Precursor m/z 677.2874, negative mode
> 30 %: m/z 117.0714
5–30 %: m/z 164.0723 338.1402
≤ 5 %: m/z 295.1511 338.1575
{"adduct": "[2M-H]-", "formula": "C20H21NO4", "fragments": "338.1402 C20H20NO4-, 164.0723 C9H10NO2-, 117.0714 C9H9-", "smiles": "c1ccccc1C1CN(C(=O)COCc2ccccc2)CC1C(=O)O", "instrument": "Bruker timsTOF Pro 2", "collision_energy": "60 eV", "ccs": "259.7"}
